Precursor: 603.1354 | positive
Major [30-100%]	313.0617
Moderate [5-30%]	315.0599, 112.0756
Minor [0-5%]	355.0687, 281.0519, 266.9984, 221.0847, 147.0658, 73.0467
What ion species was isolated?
[2M+Na]+
Best-fit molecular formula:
C14H14N2O3S
For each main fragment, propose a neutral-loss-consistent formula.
313.0617 C14H14N2NaO3S+; 112.0756 C6H10NO+
Please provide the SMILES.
c1csc2cc(C(=O)OCCN3CCCC3=O)cnc12
Which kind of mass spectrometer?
Bruker timsTOF Pro 2
CE:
stepped 20/40/60 eV
CCS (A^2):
232.0
